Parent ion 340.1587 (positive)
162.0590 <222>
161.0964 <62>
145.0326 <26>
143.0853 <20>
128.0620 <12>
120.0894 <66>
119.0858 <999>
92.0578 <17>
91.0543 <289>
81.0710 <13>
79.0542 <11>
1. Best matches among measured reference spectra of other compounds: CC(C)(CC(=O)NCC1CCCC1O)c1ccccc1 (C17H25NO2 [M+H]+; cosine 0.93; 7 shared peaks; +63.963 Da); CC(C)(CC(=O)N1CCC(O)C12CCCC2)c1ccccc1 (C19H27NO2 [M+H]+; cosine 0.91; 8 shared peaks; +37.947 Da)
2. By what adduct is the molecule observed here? [M+H]+
3. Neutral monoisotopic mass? 339.1504
4. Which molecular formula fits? C17H25NO4S
5. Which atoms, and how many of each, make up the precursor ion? C17H26NO4S+
6. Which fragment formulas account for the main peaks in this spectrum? 162.0590 C6H12NO2S+, 161.0964 C11H13O+, 119.0858 C9H11+
7. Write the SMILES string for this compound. CC(C)(CC(=O)NCC1(O)CCS(=O)(=O)CC1)c1ccccc1
8. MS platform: Bruker timsTOF Pro 2
9. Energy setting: 40 eV
10. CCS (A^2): 178.9
